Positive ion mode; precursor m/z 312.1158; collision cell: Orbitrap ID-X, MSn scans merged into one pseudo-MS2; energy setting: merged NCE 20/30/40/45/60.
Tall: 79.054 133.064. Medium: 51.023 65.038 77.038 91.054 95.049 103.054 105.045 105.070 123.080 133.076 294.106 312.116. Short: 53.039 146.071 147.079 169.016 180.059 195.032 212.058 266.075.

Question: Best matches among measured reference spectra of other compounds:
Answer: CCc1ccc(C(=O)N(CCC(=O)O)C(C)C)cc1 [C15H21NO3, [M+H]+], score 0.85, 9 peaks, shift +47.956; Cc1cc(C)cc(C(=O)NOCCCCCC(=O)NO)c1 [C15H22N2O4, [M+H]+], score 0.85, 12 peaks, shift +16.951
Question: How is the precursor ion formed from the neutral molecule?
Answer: [M+H]+
Question: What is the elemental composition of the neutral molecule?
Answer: C17H17N3OS
Question: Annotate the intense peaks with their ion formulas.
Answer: 294.106 C17H16N3S+, 180.059 C8H10N3S+, 133.064 C9H9O+, 105.070 C8H9+, 103.054 C8H7+, 91.054 C7H7+, 79.054 C6H7+, 77.038 C6H5+
Question: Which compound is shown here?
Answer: 4-ETHYL-N-[2-METHYL-5-(1H-PYRAZOL-5-YL)THIOPHEN-3-YL]BENZAMIDE
Question: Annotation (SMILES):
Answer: CCc1ccc(C(=O)Nc2cc(-c3ccn[nH]3)sc2C)cc1
